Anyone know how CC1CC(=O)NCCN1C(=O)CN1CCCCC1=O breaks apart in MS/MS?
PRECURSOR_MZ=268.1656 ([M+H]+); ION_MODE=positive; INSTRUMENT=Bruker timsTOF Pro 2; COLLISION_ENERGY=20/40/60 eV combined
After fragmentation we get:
strong (>30%): 84.080 [C5H10N+] 112.076 [C6H10NO+] 140.071 [C7H10NO2+]
weak (<5%): 67.053 [C5H7+]
Collision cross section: 155.3
